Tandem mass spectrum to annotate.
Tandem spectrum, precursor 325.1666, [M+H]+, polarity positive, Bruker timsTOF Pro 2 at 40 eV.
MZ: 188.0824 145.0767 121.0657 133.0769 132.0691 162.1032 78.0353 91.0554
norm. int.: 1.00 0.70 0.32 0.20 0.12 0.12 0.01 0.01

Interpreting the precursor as [M+H]+ gives M = 325.1666 - 1.0073, i.e. 324.1593 Da.
Mass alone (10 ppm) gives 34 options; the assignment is C18H20N4O2, error +2.2 ppm, RDBE 11.
Which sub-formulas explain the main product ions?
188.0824 C10H10N3O+, loss of C8H11NO
145.0767 C9H9N2+, loss of C9H12N2O2
133.0769 C8H9N2+, loss of C10H12N2O2
132.0691 C8H8N2+, loss of C10H13N2O2
121.0657 C8H9O+, loss of C10H12N4O; methoxybenzyl
Pieces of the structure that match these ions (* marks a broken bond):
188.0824 *C(=O)NCCc1cn2ccccc2n1
145.0767 *CCc1cn2ccccc2n1
133.0769 *Cc1cn2ccccc2n1
132.0691 *Cc1cn2ccccc2n1
Confirmed: COc1ccc(CNC(=O)NCCc2cn3ccccc3n2)cc1 (C18H20N4O2).
